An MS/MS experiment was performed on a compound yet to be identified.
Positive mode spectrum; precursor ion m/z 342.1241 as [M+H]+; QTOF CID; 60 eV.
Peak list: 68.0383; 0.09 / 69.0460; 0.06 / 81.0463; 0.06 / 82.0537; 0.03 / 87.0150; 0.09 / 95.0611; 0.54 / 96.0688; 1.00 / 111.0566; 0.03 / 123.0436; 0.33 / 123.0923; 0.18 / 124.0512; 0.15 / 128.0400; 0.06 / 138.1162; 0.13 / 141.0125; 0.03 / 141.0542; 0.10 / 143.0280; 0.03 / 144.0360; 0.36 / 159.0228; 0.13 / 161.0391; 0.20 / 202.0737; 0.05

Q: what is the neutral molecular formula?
C13H19N5O4S
Q: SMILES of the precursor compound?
Cc1nn(C(C)C)c(C)c1S(=O)(=O)Nc1cnn(C)c1C(=O)O
